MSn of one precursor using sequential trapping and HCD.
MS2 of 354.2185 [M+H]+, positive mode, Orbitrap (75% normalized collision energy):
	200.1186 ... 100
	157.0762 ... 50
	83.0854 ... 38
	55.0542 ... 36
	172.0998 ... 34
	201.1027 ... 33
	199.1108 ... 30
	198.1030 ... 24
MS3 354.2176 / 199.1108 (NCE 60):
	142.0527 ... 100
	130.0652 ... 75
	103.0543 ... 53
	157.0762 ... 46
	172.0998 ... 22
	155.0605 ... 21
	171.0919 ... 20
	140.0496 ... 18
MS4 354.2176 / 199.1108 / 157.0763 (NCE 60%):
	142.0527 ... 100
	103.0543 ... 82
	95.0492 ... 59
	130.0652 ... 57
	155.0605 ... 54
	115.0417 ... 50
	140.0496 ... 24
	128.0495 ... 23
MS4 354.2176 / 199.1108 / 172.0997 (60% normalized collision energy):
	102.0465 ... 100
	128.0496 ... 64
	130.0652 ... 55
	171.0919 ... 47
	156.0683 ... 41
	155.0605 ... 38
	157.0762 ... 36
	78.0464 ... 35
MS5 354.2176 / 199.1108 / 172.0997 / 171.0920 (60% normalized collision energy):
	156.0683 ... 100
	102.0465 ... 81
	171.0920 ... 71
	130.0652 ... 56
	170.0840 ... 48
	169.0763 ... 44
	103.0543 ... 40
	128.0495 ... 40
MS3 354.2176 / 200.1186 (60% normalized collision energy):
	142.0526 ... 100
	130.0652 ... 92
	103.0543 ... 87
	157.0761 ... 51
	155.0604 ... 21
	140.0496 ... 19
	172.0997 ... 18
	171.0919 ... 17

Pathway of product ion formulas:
C21H28N3O2+, minus C9H14O2 gives C12H14N3+
Question: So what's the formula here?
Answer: C21H27N3O2
Question: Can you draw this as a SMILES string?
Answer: Cc1cc(N2CCOCC2)nc2ccc(NC(=O)C3CCCCC3)cc12
